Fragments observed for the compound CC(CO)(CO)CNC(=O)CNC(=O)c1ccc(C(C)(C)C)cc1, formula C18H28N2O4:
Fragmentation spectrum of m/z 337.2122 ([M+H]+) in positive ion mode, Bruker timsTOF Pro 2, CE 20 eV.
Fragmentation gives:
tall, above 30% of base peak: m/z 120.102 [C5H14NO2+],161.097 [C11H13O+],319.202 [C18H27N2O3+]
medium, 5-30%: m/z 102.092 [C5H12NO+],159.113 [C7H15N2O2+],218.118 [C13H16NO2+],337.214 [C18H29N2O4+]
CCS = 193.4
